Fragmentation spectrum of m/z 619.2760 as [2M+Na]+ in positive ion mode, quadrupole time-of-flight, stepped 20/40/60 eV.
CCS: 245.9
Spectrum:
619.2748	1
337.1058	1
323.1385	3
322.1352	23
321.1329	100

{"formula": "C16H18N4O2"}
